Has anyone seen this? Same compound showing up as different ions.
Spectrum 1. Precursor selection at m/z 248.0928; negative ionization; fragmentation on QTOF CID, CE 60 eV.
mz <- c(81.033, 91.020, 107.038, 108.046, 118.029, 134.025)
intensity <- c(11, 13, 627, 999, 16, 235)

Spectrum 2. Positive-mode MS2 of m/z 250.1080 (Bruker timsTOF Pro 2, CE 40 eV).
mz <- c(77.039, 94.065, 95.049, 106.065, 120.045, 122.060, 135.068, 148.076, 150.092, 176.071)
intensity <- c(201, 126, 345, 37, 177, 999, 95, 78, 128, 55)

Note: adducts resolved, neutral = 249.1001 from 248.0928 as [M-H]-, 249.1007 from 250.1080 as [M+H]+.
FORMULA	C13H15NO4
FRAGMENTS	from the [M+H]+ precursor, 150.092 C9H12NO+; 122.060 C7H8NO+; 120.045 C7H6NO+; 95.049 C6H7O+; 77.039 C6H5+
SMILES	CCOc1ccccc1N1CC(C(=O)O)CC1=O
NAME	1-(2-ethoxyphenyl)-5-oxopyrrolidine-3-carboxylic acid
